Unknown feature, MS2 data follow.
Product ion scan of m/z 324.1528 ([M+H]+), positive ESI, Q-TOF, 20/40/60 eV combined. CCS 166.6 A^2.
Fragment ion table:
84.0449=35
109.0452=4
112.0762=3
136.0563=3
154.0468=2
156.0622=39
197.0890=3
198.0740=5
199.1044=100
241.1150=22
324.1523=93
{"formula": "C16H19F2N3O2", "smiles": "C1(CC(=O)N2CCN(c3cccc(F)c3F)CC2)CCC(=O)N1"}
